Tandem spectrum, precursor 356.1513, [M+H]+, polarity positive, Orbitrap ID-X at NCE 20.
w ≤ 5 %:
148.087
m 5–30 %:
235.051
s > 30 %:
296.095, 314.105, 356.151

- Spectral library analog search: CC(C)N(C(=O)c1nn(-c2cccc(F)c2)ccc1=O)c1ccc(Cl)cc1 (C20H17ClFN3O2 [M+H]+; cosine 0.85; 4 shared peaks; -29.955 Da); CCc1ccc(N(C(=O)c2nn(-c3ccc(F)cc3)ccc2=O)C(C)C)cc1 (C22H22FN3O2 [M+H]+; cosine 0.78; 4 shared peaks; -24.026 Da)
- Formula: C18H18FN5O2
- Please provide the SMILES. CC(C)N(C(=O)c1nn(-c2ccc(F)cc2)ccc1=O)c1cnn(C)c1
